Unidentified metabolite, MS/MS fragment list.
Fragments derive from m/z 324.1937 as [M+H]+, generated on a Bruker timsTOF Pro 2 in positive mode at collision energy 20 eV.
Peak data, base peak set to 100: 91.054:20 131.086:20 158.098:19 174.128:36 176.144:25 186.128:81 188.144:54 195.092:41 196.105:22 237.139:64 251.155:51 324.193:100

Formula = C17H21N7
Smiles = CN1CCCC(CNc2ccc3nnnn3n2)C1c1ccccc1
